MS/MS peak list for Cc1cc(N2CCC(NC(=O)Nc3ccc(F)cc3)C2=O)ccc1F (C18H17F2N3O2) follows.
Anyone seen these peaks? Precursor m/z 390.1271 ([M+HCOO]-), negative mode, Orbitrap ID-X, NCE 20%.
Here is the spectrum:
**DOMINANT, 30-100%** 233.072, 344.120 [C18H16F2N3O2-]
**INTERMEDIATE, 5-30%** 44.998
**MINOR, 0-5%** 110.040 [C6H5FN-]
